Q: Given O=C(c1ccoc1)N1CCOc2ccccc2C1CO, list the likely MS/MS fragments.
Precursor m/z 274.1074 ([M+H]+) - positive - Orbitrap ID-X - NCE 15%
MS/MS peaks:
≤ 5 % at m/z 162.0909 [C10H12NO+].
5–30 % at m/z 274.1074 [C15H16NO4+] 256.0966 [C15H14NO3+] 95.0124 [C5H3O2+].
> 30 % at m/z 138.0545 [C7H8NO2+].
